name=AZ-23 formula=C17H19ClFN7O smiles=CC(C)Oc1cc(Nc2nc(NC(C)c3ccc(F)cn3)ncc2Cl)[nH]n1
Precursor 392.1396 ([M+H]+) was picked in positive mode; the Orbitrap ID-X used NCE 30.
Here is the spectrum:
high: 124.0557 [C7H7FN+] / 227.0449 [C7H8ClN6O+]
mid: 205.1452 / 206.1482 / 269.0921 [C10H14ClN6O+] / 350.0939 [C14H14ClFN7O+]
low: 150.1027 / 392.1404 [C17H20ClFN7O+]
